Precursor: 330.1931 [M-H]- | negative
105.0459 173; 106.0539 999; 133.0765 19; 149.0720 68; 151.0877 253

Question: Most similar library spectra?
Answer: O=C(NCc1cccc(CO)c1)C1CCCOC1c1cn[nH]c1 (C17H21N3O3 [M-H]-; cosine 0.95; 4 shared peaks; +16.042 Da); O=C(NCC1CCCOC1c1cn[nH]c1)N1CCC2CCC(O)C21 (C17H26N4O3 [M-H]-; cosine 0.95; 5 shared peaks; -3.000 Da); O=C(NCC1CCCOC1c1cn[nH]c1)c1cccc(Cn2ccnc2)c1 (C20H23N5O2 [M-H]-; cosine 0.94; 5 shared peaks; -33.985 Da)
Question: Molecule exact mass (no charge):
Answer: 331.2008
Question: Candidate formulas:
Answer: C17H33NOS2 (+0.1 ppm), C17H25N5O2 (-1.4 ppm), C15H24F3N5 (+6.0 ppm); 15 CHNOPSFCl formulas within 10 ppm
Question: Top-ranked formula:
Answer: C17H25N5O2
Question: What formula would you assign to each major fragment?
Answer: 151.0877 C8H11N2O-; 149.0720 C8H9N2O-; 106.0539 C6H6N2-; 105.0459 C6H5N2-
Question: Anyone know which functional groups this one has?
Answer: amide; pyrazole
Question: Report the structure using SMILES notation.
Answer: CCn1nc(C)c(C(=O)NCC2CCCOC2c2cn[nH]c2)c1C
Question: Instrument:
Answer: Bruker timsTOF Pro 2
Question: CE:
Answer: 60 eV
Question: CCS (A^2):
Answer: 182.6
